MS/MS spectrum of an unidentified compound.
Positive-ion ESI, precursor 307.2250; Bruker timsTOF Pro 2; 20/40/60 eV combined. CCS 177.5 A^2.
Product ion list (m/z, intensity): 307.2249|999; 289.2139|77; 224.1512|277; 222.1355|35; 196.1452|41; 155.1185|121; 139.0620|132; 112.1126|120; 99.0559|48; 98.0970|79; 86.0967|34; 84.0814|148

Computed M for [M+H]+: 307.2250 - 1.0073 = 306.2177
Candidate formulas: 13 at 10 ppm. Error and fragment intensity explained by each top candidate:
C12H27FN6O2 -0.7 ppm, 56%
C13H31N4O2P -2.4 ppm, 49%
C15H26N6O +3.0 ppm, 100%
C15H34N2S2 +4.5 ppm, 74%
m/z 155.1185 fits C8H15N2O+ from C15H26N6O but has no sub-formula in C15H34N2S2.
The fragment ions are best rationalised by C15H26N6O (delta +3.0 ppm, RDBE 6).
Explained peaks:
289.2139 C15H25N6+, loss of water (H2O)
224.1512 C10H18N5O+, loss of C5H9N
155.1185 C8H15N2O+, loss of C7H12N4
139.0620 C5H7N4O+, loss of C10H20N2
112.1126 C7H14N+, loss of C8H13N5O
98.0970 C6H12N+, loss of C9H15N5O
84.0814 C5H10N+, loss of C10H17N5O; tetrahydropyridinium (piperidine type)
Product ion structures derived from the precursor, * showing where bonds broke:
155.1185 *C(=O)NCCN1CCC(C)C1
139.0620 *CCNC(=O)c1cnnn1*
112.1126 *CCN1CCC(C)C1
98.0970 *CN1CCC(C)C1
The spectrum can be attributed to N-[2-(3-methylpyrrolidin-1-yl)ethyl]-1-(piperidin-4-yl)-1H-1,2,3-triazole-5-carboxamide, C15H26N6O, CC1CCN(CCNC(=O)c2cnnn2C2CCNCC2)C1.
